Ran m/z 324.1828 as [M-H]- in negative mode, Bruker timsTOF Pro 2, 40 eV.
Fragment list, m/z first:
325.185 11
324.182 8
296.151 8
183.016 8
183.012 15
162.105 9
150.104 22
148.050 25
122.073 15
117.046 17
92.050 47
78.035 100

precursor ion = C18H22N5O-
formula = C18H23N5O
rdbe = 10
smiles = Cn1nc(C2CCC2)cc1NC(=O)N(Cc1cccnc1)C1CC1
